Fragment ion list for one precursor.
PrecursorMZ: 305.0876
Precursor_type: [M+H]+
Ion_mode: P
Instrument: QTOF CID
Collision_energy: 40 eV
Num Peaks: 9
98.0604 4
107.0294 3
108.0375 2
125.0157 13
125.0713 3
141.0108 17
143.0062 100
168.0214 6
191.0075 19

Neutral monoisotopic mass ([M+H]+): 305.0876 - 1.0073 = 304.0803 Da
With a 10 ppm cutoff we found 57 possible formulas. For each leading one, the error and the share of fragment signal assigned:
C8H12F4N4O4 +2.8 ppm, 98%
C14H13FN4OS +3.0 ppm, 100%
C13H15ClF2N2O2 +4.3 ppm, 100%
C12H15F2N2O3P +4.9 ppm, 100%
C11H11F3N4O3 +6.6 ppm, 100%
C13H15ClF2N2O2 or C11H11F3N4O3? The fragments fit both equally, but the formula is C13H15ClF2N2O2 (+4.3 ppm, RDBE 6).
Fragment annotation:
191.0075 C8H6ClF2O+, loss of C5H10N2O
168.0214 C8H7ClNO+, loss of C5H9F2NO
143.0062 C7H5ClF+, loss of C6H11FN2O2
125.0713 C6H9N2O+, loss of C7H7ClF2O
98.0604 C5H8NO+, loss of C8H8ClF2NO
Identity: 5-({[5-chloro-2-(difluoromethoxy)phenyl]methyl}amino)piperidin-2-one, C13H15ClF2N2O2, structure O=C1CCC(NCc2cc(Cl)ccc2OC(F)F)CN1.
